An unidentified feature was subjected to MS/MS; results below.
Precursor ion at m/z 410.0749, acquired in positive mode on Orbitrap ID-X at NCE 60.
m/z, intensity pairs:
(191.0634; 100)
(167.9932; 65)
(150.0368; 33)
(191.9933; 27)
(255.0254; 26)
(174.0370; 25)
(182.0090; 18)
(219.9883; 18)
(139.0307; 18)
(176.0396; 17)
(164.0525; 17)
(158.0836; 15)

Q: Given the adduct [M+H]+, what is the neutral mass? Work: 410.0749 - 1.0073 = 409.0676 Da.
A 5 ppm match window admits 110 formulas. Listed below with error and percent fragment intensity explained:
C10H15F4N5O6S -0.7 ppm, 100%
C17H20N3O3PS2 -1.8 ppm, 100%
C18H20ClN3O2S2 -2.3 ppm, 100%
The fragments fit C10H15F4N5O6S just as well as C18H20ClN3O2S2, but the true formula is C18H20ClN3O2S2 (-2.3 ppm, RDBE 10).
So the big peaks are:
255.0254 C10H11N2O2S2+, loss of C8H10ClN
191.0634 C10H11N2S+, loss of C8H10ClNO2S
182.0090 C8H8NS2+, loss of C10H13ClN2O2
174.0370 C10H8NS+, loss of C8H13ClN2O2S
167.9932 C7H6NS2+, loss of C11H15ClN2O2
150.0368 C8H8NS+, loss of C10H13ClN2O2S
139.0307 C8H8Cl+, loss of C10H13N3O2S2
Cleaved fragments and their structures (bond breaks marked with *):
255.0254 *S(=O)(=O)c1c(C)sc(C)c1-c1cc(C)[nH]n1
191.0634 *c1c(C)sc(C)c1-c1cc(C)[nH]n1
139.0307 *CCc1ccc(Cl)cc1
Identified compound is N-[2-(4-CHLOROPHENYL)ETHYL]-2,5-DIMETHYL-4-(3-METHYL-1H-PYRAZOL-5-YL)THIOPHENE-3-SULFONAMIDE; C18H20ClN3O2S2; Cc1cc(-c2c(C)sc(C)c2S(=O)(=O)NCCc2ccc(Cl)cc2)n[nH]1
